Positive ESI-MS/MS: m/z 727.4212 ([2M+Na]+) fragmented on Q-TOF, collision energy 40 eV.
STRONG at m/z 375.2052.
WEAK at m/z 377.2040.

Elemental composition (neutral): C22H28N2O2
